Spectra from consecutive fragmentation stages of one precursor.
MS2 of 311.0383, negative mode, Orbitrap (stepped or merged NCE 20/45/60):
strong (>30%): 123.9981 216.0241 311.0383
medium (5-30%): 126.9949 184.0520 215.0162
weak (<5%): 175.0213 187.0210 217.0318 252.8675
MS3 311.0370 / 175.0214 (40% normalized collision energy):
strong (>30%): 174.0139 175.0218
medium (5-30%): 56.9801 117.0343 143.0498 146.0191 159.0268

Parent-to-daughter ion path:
C17H11O4S-, minus C7H4O3 gives C10H7OS-
adduct: [M-H]-
formula: C17H12O4S
smiles: O=C(Oc1ccc(Sc2ccc(O)cc2)cc1)c1ccco1
